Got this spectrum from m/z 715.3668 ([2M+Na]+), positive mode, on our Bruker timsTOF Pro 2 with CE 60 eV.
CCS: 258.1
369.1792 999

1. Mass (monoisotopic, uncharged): 346.1893
2. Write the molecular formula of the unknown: C19H26N2O4
3. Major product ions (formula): 369.1792 C19H26N2NaO4+
